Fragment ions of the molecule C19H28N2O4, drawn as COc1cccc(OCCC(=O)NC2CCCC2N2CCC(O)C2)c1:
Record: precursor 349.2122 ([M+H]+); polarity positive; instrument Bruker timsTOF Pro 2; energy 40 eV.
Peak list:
m/z;Rel. Int.
67.0544;11
72.0446;18
84.0810;91
85.0647;7
109.0652;5
125.0600;49
137.0601;37
138.0918;100
154.1230;12
178.0874;8
179.0707;75
262.1440;38
CCS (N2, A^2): 180.1
